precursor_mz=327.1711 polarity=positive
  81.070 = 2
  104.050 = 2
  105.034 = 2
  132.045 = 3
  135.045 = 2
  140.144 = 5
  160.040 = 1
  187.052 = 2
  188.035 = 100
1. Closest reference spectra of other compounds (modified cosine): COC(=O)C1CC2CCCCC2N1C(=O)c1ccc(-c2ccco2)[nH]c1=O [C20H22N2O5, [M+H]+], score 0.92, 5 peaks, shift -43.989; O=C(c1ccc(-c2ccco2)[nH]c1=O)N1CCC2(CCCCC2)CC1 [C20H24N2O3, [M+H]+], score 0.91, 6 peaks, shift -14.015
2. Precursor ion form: [M+H]+
3. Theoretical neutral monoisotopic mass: 326.1630
4. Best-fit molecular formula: C19H22N2O3
5. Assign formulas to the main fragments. 188.035 C10H6NO3+, 140.144 C9H18N+
6. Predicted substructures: amide, pyridine, pyrrolidine, furan
7. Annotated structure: CC1CC2CCCCC2N1C(=O)c1ccc(-c2ccco2)[nH]c1=O
8. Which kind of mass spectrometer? Bruker timsTOF Pro 2
9. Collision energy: 40 eV
10. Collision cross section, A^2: 177.9
